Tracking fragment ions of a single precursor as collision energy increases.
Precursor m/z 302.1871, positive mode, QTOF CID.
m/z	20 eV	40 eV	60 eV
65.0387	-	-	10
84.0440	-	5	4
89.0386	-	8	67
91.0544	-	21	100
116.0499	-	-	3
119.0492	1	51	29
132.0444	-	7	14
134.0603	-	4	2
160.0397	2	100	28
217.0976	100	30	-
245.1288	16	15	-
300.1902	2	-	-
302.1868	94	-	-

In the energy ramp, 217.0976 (C12H13N2O2+) starts as the base peak and 91.0544 (C7H7+) ends as it.
Determine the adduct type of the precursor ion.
[M+H]+
Give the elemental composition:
C17H23N3O2
Structure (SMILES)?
O=C(NCc1cccc(C(=O)N2CCCCC2)c1)N1CCC1
